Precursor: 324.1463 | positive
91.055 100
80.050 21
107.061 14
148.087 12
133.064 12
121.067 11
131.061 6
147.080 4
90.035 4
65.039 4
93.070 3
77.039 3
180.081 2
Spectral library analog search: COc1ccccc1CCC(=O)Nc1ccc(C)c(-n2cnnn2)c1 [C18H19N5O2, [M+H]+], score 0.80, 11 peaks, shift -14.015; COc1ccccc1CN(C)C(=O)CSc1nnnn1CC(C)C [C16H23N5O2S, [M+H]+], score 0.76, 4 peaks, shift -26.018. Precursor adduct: [M+H]+. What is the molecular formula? C17H17N5O2. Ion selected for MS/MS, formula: C17H18N5O2+. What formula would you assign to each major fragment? 133.064 C9H9O+; 121.067 C8H9O+; 93.070 C7H9+; 91.055 C7H7+; 90.035 C6H4N+; 65.039 C5H5+. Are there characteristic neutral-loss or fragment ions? 91.055 = benzyl/tropylium, 77.039 = phenyl. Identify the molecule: 2-(2-methoxyphenyl)-N-[3-(5-methyl-1H-1,2,3,4-tetrazol-1-yl)phenyl]acetamide. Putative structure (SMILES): COc1ccccc1CC(=O)Nc1cccc(-n2nnnc2C)c1. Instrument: Bruker timsTOF Pro 2. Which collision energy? 60 eV. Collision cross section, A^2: 184.9.
